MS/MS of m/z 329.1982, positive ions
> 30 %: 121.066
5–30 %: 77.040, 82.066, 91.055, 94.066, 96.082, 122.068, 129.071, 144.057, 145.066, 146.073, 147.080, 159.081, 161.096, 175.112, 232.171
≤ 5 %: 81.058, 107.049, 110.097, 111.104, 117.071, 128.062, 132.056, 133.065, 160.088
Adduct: [M+H]+
Candidate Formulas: C16H29N2O3P (-2.0 ppm), C18H24N4O2 (+3.0 ppm), C18H32OS2 (+4.5 ppm), C13H30FN2O4P (-5.5 ppm); 28 CHNOPSFCl formulas within 10 ppm
Formula: C18H24N4O2
Precursor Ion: C18H25N4O2+
Groups: amide, methoxy, benzene ring, piperidine
Smiles: COc1ccc(CC2CCN(C(=O)C(C)n3cncn3)CC2)cc1
Name: 1-{4-[(4-methoxyphenyl)methyl]piperidin-1-yl}-2-(1H-1,2,4-triazol-1-yl)propan-1-one
Instrument: Bruker timsTOF Pro 2
Collision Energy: 60 eV
Ccs: 170.4
